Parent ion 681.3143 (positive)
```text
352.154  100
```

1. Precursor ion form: [2M+Na]+
2. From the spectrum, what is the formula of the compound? C19H23NO4
3. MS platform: Bruker timsTOF Pro 2
4. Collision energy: 40 eV
5. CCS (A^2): 244.3
